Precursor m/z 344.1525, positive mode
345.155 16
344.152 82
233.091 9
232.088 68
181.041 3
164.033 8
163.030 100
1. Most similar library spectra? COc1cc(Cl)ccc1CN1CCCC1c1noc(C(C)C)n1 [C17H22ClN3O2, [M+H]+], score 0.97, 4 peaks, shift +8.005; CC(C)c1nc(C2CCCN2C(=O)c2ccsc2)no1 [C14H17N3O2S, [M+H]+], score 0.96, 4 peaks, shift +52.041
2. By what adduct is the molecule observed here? [M+H]+
3. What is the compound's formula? C17H18FN5O2
4. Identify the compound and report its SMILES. CC(C)c1nc(C2CCCN2C(=O)c2cc(F)cc3[nH]cnc23)no1
5. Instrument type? Bruker timsTOF Pro 2
6. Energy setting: 20 eV
7. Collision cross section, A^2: 181.9
